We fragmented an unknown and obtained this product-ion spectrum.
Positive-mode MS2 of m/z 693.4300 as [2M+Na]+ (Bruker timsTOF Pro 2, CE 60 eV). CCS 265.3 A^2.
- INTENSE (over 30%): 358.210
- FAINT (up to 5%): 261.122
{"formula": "C18H29N3O3", "smiles": "COC1CC(C(=O)N(Cc2ccco2)C2CCN(C)CC2)N(C)C1"}
